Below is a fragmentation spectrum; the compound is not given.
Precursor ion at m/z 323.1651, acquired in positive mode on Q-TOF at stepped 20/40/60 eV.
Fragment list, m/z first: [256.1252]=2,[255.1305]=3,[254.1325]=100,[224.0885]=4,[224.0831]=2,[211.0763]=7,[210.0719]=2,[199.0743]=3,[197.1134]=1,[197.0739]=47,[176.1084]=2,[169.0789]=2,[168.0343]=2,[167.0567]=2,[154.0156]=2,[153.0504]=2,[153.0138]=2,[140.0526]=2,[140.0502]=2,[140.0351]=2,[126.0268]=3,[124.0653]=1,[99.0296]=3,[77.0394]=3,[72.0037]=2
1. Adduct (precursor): [M+H]+
2. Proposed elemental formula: C14H22N6OS
3. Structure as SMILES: CCCc1nc(NC(=O)N(C)CCn2cnnc2)sc1CC
4. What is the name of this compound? 3-(5-ethyl-4-propyl-1,3-thiazol-2-yl)-1-methyl-1-[2-(4H-1,2,4-triazol-4-yl)ethyl]urea
